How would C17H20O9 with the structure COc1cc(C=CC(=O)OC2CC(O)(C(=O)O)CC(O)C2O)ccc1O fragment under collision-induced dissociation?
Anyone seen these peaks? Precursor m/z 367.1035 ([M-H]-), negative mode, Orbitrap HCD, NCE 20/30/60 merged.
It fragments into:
93.0340[2]
111.0446[3]
117.0340[9]
134.0365[88]
149.0605[4]
155.0346[2]
173.0452[5]
191.0557[3]
193.0502[100]
367.1028[12]
